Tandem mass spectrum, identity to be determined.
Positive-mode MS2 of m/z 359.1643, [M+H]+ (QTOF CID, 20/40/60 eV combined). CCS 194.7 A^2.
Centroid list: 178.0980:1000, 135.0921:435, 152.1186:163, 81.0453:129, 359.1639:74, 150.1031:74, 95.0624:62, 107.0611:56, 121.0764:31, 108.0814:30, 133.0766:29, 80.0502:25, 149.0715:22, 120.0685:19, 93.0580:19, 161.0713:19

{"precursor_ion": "C19H24ClN4O+", "formula": "C19H23ClN4O", "smiles": "O=C(NC1CC(c2ccc(Cl)cc2)C1)N1CCC(c2ccn[nH]2)CC1"}
